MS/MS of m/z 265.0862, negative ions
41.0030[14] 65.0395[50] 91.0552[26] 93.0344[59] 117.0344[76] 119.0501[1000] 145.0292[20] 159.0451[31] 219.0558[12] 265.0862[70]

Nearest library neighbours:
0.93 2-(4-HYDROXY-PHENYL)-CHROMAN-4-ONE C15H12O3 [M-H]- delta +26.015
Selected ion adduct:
[M-H]-
Computed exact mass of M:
266.0943
Which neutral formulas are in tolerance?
C7H12F2N6O3 (-1.6 ppm), C12H23ClS2 (+1.9 ppm), C17H14O3 (-3.1 ppm), C9H16ClFN4O2 (-4.2 ppm); 14 CHNOPSFCl formulas within 5 ppm
Formula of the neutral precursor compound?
C17H14O3
State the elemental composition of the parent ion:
C17H13O3-
Compound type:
Hydroxycinnamic acids and derivatives
Functional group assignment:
ketone, phenol, benzene ring
Resolved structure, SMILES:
O=C(C=Cc1ccccc1O)C=Cc1ccccc1O
Compound:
2-HBA
MS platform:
Orbitrap ID-X, MSn scans merged into one pseudo-MS2
Collision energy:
stepped or merged NCE 15/20/40/60
